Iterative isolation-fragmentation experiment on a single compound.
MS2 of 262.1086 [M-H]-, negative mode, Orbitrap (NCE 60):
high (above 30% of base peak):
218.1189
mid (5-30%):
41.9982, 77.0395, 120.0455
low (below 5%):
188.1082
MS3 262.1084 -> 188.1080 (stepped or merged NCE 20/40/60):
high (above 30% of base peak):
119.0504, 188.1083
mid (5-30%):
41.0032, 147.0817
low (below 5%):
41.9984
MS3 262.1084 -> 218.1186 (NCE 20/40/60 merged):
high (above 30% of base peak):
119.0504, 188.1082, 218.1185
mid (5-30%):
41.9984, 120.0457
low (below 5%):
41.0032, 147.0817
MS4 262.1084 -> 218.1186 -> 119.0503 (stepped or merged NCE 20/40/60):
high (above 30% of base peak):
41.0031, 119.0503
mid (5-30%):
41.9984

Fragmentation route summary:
C14H16NO4- -(C2H2O3)-> C12H14NO-
C14H16NO4- -(CO2)-> C13H16NO2-
What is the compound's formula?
C14H17NO4
Proposed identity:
4-[(2,2-dimethyloxolan-3-yl)carbamoyl]benzoic acid
Candidate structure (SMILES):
CC1(C)OCCC1NC(=O)c1ccc(C(=O)O)cc1
